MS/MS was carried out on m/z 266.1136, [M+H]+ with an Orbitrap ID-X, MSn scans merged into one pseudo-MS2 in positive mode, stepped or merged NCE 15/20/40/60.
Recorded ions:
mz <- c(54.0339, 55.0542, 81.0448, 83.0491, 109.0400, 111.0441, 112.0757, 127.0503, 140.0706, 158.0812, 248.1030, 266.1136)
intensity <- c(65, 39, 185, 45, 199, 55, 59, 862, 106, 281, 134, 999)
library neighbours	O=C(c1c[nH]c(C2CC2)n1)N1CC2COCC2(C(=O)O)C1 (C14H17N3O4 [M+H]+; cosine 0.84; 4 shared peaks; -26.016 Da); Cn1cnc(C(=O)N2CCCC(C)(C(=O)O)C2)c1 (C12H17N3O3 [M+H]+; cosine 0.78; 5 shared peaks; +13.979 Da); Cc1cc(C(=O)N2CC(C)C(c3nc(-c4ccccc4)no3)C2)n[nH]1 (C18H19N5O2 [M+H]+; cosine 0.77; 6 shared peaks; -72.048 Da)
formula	C12H15N3O4
neutral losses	H2O (water) to 248.1030
smiles	Cc1nc(C(=O)N2CC3COCC3(C(=O)O)C2)c[nH]1
